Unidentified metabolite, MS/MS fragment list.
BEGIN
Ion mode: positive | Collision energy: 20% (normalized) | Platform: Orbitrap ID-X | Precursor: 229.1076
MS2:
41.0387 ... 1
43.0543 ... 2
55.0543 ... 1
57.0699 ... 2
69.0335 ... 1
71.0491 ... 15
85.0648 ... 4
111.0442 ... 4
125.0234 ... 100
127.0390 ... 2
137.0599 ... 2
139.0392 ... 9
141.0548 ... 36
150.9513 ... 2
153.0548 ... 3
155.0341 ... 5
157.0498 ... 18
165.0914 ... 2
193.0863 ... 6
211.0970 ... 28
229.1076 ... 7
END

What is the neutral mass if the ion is [M+H]+? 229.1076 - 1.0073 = 228.1003 Da.
There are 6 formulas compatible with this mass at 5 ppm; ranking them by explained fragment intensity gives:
C11H16O5 +2.4 ppm, 97%
C9H18F2O2S +3.4 ppm, 96%
C12H12N4O -3.5 ppm, 11%
C12H20S2 -1.4 ppm, 3%
m/z 165.0914 cannot arise from C9H18F2O2S, but from C11H16O5 it is readily C10H13O2+.
Scoring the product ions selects C11H16O5 (mass error +2.4 ppm, RDBE 4).
Product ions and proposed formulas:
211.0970 C11H15O4+, loss of water (H2O)
193.0863 C11H13O3+, loss of two waters (H4O2)
157.0498 C7H9O4+, loss of C4H8O
155.0341 C7H7O4+, loss of C4H10O
141.0548 C7H9O3+, loss of C4H8O2
139.0392 C7H7O3+, loss of C4H10O2
125.0234 C6H5O3+, loss of C5H12O2
111.0442 C6H7O2+, loss of C5H10O3
71.0491 C4H7O+, loss of C7H10O4
Pieces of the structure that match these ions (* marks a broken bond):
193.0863 *C(CCC)C(*)c1cc(OC)cc(=O)o1
157.0498 *C(O)c1cc(OC)cc(=O)o1
155.0341 *C(O)c1cc(OC)cc(=O)o1
141.0548 *C(*)c1cc(OC)cc(=O)o1
Answer: (1'S,2'R)-LL-P880gamma; C11H16O5; CCCC(O)C(O)c1cc(OC)cc(=O)o1
